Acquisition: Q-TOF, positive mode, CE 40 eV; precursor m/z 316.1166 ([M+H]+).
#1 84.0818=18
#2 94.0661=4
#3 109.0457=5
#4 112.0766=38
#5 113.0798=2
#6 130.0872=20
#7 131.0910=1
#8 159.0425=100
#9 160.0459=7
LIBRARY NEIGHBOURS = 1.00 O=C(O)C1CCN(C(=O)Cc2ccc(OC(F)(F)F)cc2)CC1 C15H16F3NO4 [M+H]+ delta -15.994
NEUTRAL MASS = 315.1082
FORMULA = C15H16F3NO3
DIAGNOSTIC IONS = 84.0818 = tetrahydropyridinium (piperidine type)
RDBE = 7
GROUPS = carboxylic acid; amide; benzene ring; piperidine; trifluoromethyl
SMILES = O=C(O)C1CCN(C(=O)Cc2ccc(C(F)(F)F)cc2)CC1
